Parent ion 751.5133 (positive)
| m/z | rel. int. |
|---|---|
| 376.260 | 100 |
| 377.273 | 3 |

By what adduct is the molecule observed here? [2M+H]+
What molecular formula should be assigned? C21H33N3O3
Count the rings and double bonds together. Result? 7
Instrument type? Bruker timsTOF Pro 2
CE: 20 eV
CCS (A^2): 269.9
